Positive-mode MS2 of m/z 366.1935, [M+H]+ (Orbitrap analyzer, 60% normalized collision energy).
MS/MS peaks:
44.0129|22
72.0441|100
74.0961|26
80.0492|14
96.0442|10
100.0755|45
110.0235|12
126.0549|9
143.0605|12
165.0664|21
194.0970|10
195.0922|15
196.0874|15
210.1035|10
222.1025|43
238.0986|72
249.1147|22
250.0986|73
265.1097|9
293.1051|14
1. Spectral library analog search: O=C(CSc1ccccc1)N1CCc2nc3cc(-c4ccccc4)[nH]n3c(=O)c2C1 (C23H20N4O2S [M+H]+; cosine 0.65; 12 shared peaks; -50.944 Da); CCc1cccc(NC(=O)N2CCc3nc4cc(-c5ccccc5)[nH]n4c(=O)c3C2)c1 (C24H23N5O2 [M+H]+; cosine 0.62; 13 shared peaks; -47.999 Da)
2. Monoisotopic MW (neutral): 365.1852
3. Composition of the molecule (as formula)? C20H23N5O2
4. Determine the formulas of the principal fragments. 250.0986 C15H12N3O+, 238.0986 C14H12N3O+, 222.1025 C14H12N3+, 100.0755 C5H10NO+, 72.0441 C3H6NO+
5. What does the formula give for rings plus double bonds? 12
6. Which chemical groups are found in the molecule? urea, benzene ring, pyrazole, pyrimidine
7. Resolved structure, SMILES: CCN(CC)C(=O)N1CCc2nc3cc(-c4ccccc4)[nH]n3c(=O)c2C1
